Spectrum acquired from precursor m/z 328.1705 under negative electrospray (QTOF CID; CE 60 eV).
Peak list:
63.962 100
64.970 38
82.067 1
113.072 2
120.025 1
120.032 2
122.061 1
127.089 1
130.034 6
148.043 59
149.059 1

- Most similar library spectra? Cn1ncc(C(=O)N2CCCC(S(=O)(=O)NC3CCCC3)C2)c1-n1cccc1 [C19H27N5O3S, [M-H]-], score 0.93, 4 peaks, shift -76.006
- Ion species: [M-H]-
- Write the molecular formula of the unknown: C15H27N3O3S
- Key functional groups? amide; tertiary amine; sulfonamide; piperidine
- Structure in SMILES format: O=C(CN1CCCC(S(=O)(=O)NC2CCCC2)C1)NC1CC1
